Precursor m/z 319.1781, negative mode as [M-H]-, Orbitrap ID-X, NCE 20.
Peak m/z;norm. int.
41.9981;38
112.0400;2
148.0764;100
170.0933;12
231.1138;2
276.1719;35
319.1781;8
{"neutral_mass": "320.1848", "candidate_formulas": "C16H24N4O3 (+1.7 ppm), C16H32O2S2 (+3.1 ppm), C15H29ClN2O3 (-4.0 ppm); 9 CHNOPSFCl formulas within 5 ppm", "formula": "C16H24N4O3", "fragments": "276.1719 C15H22N3O2-, 170.0933 C7H12N3O2-, 148.0764 C9H10NO-, 41.9981 CNO-", "rdbe": "7", "smiles": "CC(NC(=O)CNC(C)(C(N)=O)c1ccccc1)C(=O)N(C)C"}
